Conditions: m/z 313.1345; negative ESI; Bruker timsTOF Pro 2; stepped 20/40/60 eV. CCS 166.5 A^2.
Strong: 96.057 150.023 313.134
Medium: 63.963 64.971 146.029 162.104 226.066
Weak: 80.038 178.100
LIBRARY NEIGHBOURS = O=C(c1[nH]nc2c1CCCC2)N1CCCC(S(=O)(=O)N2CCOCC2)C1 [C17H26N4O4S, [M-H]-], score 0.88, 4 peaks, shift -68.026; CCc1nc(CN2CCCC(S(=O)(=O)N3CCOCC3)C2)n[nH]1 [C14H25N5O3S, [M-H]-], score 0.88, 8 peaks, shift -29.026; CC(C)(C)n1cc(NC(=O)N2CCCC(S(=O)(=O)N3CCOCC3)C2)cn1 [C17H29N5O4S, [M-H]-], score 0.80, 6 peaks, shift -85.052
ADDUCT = [M-H]-
CANDIDATE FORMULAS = C13H22N4O3S (+1.6 ppm), C8H23ClN8OS (+4.4 ppm), C10H20F2N4O5 (+5.1 ppm), C17H24ClFO2 (-9.9 ppm); 41 CHNOPSFCl formulas within 10 ppm
FORMULA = C13H22N4O3S
PRECURSOR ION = C13H21N4O3S-
SMILES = O=S(=O)(C1CCCN(Cc2ncc[nH]2)C1)N1CCOCC1
